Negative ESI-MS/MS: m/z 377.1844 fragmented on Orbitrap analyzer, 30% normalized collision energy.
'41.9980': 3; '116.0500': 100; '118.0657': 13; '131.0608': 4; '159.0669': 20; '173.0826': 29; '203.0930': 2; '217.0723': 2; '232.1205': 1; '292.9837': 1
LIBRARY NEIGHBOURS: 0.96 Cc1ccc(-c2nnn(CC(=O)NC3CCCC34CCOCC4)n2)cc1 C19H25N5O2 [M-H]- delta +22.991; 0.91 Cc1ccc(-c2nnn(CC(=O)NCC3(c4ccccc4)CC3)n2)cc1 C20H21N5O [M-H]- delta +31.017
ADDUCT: [M-H]-
CANDIDATE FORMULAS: C19H22N8O (+0.1 ppm), C13H29F3N4O3S (+1.1 ppm), C23H29ClF2 (-2.4 ppm), C24H24F2N2 (+2.4 ppm), C14H22F4N8 (+3.5 ppm); 29 CHNOPSFCl formulas within 5 ppm
FORMULA: C19H22N8O
PRECURSOR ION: C19H21N8O-
FRAGMENTS: 173.0826 C9H9N4-, 159.0669 C8H7N4-, 131.0608 C8H7N2-
GROUPS: amide, benzene ring, piperidine
SMILES: c1(-c2nnn(CC(=O)NC3CCCN(c4cccnn4)C3)n2)ccc(C)cc1
NAME: 2-[5-(4-methylphenyl)-2H-1,2,3,4-tetrazol-2-yl]-N-[1-(pyridazin-3-yl)piperidin-3-yl]acetamide
